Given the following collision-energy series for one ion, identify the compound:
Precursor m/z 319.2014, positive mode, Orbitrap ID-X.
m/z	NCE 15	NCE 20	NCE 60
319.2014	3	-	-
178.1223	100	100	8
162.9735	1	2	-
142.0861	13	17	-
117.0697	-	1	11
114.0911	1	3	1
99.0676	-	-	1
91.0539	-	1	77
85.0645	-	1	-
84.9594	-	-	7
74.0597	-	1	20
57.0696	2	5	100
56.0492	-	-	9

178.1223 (C11H16NO+) is most intense at low collision energy but is overtaken by 57.0696 (C4H9+) at high collision energy.
Precursor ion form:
[M+H]+
Major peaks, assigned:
178.1223 C11H16NO+; 142.0861 C7H12NO2+; 117.0697 C9H9+; 91.0539 C7H7+; 74.0597 C3H8NO+; 57.0696 C4H9+
Identify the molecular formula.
C18H26N2O3
Molecular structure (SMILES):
CC(C)(C)C(=O)NCC(=O)N1CCOC(Cc2ccccc2)C1
